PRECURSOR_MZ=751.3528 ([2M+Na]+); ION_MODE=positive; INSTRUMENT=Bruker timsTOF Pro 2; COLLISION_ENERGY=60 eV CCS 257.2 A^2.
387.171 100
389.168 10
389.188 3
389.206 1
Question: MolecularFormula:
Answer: C19H28N2O3S
Question: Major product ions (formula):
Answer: 387.171 C19H28N2NaO3S+
